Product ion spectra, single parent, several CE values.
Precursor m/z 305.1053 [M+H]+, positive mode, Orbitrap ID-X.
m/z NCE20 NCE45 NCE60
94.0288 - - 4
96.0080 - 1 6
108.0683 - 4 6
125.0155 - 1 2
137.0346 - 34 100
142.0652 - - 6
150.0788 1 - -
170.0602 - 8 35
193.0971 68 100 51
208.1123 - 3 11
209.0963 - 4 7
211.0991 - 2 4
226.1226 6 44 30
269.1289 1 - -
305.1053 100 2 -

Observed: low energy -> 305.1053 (C16H18ClN2O2+) base peak; high energy -> 137.0346 (C6H5N2O2+) base peak.
{"formula": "C16H17ClN2O2", "smiles": "CC1(C)CC(=O)C2=C(C1)NC(=O)NC2c1ccccc1Cl"}
